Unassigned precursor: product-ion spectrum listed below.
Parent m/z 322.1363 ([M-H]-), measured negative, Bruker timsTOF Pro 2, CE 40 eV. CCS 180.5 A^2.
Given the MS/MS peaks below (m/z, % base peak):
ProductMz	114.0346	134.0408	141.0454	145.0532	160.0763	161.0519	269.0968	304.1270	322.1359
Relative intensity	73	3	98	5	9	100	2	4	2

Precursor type [M-H]-; M(neutral) = 322.1363 + 1.0073 = 323.1436 Da.
Accurate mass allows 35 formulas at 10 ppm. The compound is C19H18FN3O (+0.6 ppm, 12 rings plus double bonds).
Sub-formulas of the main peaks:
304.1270 C19H15FN3-, loss of water (H2O)
161.0519 C9H6FN2-, loss of C10H11NO
160.0763 C10H10NO-, loss of C9H7FN2
145.0532 C9H7NO-, loss of C10H10FN2
141.0454 C9H5N2-, loss of C10H12FNO
114.0346 C8H4N-, loss of C11H13FN2O
Structural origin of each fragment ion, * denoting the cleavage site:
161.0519 *c1ccc(-n2cccn2)c(F)c1
160.0763 *C(=O)Nc1c(C)cccc1CC
141.0454 *c1ccc(-n2cccn2)c(*)c1
Assigned: N-(2-ethyl-6-methylphenyl)-3-fluoro-4-(1H-pyrazol-1-yl)benzamide / C19H18FN3O / CCc1cccc(C)c1NC(=O)c1ccc(-n2cccn2)c(F)c1
